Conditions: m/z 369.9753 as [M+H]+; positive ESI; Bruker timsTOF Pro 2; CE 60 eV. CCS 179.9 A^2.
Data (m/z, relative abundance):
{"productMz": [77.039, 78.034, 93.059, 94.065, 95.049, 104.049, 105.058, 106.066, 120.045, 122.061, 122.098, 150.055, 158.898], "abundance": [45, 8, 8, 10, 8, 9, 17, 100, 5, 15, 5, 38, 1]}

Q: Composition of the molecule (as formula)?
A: C14H12BrNO4S
Q: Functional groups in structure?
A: carboxylic acid; aniline nitrogen; sulfonamide; benzene ring; aryl bromide
Q: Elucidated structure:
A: Cc1cc(C(=O)O)ccc1NS(=O)(=O)c1cccc(Br)c1
